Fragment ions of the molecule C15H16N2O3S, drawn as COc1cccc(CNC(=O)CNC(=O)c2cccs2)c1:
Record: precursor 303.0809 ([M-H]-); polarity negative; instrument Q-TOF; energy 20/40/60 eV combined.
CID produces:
# m/e,height,Ion
303.081,0.17,C15H15N2O3S-
219.077,1.00,C11H11N2O3-
191.083,0.06,C10H11N2O2-
82.997,0.14,C4H3S-
